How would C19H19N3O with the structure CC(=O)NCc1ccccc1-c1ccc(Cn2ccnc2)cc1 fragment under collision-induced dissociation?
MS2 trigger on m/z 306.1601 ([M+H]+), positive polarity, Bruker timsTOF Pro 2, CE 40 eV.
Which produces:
+++ (> 30 %)	179.0864 [C14H11+]
++ (5–30 %)	178.0785 [C14H10+], 196.1121 [C14H14N+]
Collision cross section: 169.8
